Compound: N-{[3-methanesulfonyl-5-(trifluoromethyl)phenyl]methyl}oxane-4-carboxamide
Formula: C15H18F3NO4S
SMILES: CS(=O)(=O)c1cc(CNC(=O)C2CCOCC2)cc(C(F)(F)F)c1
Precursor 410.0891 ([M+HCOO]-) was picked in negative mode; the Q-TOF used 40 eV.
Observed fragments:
over 30%: 223.0046,364.0841
5 to 30%: 160.0141,252.0320,300.1232,344.0769
up to 5%: 78.9861,212.0182,232.0242,235.9998,263.9953,270.1120,278.0113,279.0182,329.0542
